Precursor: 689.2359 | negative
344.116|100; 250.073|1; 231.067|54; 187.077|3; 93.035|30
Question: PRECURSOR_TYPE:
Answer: [2M-H]-
Question: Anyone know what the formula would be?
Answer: C18H19NO6
Question: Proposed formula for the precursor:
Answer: C36H37N2O12-
Question: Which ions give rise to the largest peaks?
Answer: 344.116 C18H18NO6-; 187.077 C12H11O2-; 93.035 C6H5O-
Question: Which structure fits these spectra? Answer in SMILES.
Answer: Cc1oc(C(=O)N2CCOCC2C(=O)O)cc1COc1ccccc1
Question: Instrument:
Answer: Bruker timsTOF Pro 2
Question: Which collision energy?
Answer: 20/40/60 eV combined
Question: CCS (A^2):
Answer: 252.9
